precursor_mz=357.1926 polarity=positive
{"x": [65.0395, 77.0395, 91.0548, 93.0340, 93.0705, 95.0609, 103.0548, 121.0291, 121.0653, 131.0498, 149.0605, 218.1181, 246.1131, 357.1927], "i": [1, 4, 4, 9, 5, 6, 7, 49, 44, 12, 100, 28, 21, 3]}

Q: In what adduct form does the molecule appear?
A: [M+H]+
Q: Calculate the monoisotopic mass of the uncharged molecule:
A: 356.1848
Q: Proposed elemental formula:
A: C19H24N4O3
Q: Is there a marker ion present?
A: 77.0395 = phenyl
Q: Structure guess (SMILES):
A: CCOc1ccccc1C(=O)N1CCCC1C(=O)NCc1ccnn1C
Q: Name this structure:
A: 1-(2-ethoxybenzoyl)-N-[(1-methyl-1H-pyrazol-5-yl)methyl]pyrrolidine-2-carboxamide
Q: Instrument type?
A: Bruker timsTOF Pro 2
Q: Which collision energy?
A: 20/40/60 eV combined
Q: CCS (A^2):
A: 180.5
